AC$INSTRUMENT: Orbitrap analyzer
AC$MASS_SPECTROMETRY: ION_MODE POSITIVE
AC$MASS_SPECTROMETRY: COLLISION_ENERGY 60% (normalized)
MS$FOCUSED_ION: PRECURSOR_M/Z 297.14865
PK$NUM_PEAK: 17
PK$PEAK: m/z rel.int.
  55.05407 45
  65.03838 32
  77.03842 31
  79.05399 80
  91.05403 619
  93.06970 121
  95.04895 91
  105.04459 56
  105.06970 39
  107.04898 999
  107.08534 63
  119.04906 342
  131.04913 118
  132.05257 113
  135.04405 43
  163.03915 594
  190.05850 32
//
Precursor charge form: [M+H-H2O]+
Assigned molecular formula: C19H22O4
Write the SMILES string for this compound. c12cc(OCC=C(C)CC(O)C=C(C)C)ccc1ccc(=O)o2
Which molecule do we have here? Anisocoumarin h
Which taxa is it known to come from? Zanthoxylum schinifolium, Baccharis darwinii, Zanthoxylum rhoifolium, Clausena excavata, among others
